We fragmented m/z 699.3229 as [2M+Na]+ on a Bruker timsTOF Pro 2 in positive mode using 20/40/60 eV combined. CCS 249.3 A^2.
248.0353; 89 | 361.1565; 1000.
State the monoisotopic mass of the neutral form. 338.1664. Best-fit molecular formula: C17H26N2O3S. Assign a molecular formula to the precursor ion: C34H52N4NaO6S2+. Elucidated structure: CC1CCCN(C(=O)NCc2cccc(CS(C)(=O)=O)c2)CC1.
